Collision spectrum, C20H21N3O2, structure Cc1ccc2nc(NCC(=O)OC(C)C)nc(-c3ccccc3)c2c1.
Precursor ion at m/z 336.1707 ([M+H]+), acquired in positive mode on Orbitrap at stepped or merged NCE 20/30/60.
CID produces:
219.0918	12	C15H11N2+
221.1074	2	C15H13N2+
237.1022	8
248.1181	100	C16H14N3+
294.1236	77	C17H16N3O2+
336.1701	51	C20H22N3O2+
